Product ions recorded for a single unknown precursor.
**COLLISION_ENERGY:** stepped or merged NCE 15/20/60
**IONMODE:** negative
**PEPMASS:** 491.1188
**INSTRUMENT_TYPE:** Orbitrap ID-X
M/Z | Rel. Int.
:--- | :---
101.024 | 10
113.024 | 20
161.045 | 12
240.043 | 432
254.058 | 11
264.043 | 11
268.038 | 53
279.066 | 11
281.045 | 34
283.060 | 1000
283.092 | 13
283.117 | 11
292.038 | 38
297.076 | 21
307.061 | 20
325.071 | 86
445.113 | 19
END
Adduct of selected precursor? [M+HCOO]-
If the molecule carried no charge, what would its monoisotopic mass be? 446.1213
Which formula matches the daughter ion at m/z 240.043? C14H8O4-
Identify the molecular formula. C22H22O10
State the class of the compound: Benzenoids > Anthracenes
2D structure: COc1cc(OC2OC(CO)C(O)C(O)C2O)c2c(c1)C(=O)c1cc(C)cc(O)c1C2=O
So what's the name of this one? Rheochrysin
Top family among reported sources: Polygonaceae
